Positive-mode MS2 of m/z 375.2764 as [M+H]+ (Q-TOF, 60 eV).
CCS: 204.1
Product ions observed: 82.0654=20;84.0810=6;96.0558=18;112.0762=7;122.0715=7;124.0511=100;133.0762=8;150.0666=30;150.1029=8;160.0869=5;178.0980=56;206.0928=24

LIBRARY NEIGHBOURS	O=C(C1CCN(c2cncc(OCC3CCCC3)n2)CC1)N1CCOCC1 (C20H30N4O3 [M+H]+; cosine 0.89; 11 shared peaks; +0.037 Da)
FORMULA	C21H34N4O2
PRECURSOR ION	C21H35N4O2+
DIAGNOSTIC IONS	84.0810 = tetrahydropyridinium (piperidine type)
SMILES	C1CC(C(=O)NC(C)C(C)C)CCN1c1cncc(OCC2CCCC2)n1
